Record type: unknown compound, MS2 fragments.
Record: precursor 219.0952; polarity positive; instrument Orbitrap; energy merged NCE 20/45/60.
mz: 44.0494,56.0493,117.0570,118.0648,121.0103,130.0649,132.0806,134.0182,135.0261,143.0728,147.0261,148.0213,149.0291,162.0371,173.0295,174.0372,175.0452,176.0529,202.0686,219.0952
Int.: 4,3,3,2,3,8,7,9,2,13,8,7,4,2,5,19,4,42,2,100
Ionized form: [M+H]+. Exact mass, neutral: 218.0878. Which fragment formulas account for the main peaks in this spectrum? 176.0529 C10H10NS+, 175.0452 C10H9NS+, 174.0372 C10H8NS+, 173.0295 C10H7NS+, 148.0213 C8H6NS+, 147.0261 C9H7S+, 134.0182 C8H6S+, 44.0494 C2H6N+. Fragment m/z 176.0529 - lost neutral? C2H5N. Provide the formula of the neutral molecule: C12H14N2S. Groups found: secondary amine, aniline nitrogen, benzene ring, piperazine, thiophene. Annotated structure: c12ccsc1cccc2N1CCNCC1. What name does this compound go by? 1-(Benzo[b]thiophen-4-yl)piperazine.
